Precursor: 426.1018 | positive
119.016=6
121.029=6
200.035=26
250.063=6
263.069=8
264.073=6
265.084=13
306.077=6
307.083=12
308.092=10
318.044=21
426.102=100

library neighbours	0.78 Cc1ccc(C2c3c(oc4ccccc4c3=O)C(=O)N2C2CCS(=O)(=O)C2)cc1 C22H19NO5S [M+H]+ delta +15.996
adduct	[M+H]+
formula	C22H19NO6S
precursor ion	C22H20NO6S+
fragments	318.044 C15H12NO5S+; 265.084 C17H13O3+; 200.035 C11H6NO3+
smiles	COc1cccc(C2c3c(oc4ccccc4c3=O)C(=O)N2C2CCS(=O)(=O)C2)c1
instrument	Bruker timsTOF Pro 2
collision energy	20/40/60 eV combined
ccs	197.4
